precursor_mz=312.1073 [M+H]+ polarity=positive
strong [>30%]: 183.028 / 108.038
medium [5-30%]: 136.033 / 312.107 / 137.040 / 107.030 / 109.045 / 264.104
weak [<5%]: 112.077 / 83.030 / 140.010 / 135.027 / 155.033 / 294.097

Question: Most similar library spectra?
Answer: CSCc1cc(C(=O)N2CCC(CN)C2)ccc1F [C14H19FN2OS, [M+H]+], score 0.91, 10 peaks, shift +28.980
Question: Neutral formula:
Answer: C15H18FNO3S
Question: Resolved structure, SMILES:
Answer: CSCc1cc(C(=O)N2CCC(C(=O)O)CC2)ccc1F
Question: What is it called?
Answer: 1-{4-fluoro-3-[(methylsulfanyl)methyl]benzoyl}piperidine-4-carboxylic acid
Question: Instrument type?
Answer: Bruker timsTOF Pro 2
Question: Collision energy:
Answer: 20/40/60 eV combined
Question: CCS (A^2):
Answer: 173.0
